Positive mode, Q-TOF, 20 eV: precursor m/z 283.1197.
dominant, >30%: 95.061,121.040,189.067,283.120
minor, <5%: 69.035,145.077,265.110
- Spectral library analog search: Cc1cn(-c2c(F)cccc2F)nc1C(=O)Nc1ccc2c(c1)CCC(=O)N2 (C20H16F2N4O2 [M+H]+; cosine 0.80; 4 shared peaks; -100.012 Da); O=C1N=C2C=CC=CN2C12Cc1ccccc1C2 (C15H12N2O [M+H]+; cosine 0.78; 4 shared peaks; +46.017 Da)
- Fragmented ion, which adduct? [M+H]+
- MolecularFormula: C15H14N4O2
- Annotated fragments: 189.067 C10H9N2O2+, 121.040 C6H5N2O+, 95.061 C5H7N2+
- Structure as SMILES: O=C(Nc1cccnc1)C1(C(=O)Nc2cccnc2)CC1
